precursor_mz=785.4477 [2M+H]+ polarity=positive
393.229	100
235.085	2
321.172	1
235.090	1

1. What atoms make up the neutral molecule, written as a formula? C23H28N4O2
2. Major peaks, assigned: 393.229 C23H29N4O2+
3. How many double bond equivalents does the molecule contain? 12
4. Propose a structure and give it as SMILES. Cc1cccc(-n2cnc3cc(C(=O)N4CCN(C(C)(C)CO)CC4)ccc32)c1
5. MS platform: Bruker timsTOF Pro 2
6. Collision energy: 40 eV
7. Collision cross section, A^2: 295.4
